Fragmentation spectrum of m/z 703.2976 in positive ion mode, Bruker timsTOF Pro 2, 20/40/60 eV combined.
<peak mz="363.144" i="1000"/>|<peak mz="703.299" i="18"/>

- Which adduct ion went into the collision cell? [2M+Na]+
- Deduce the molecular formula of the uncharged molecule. C18H20N4O3
- MS2 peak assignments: 363.144 C18H20N4NaO3+
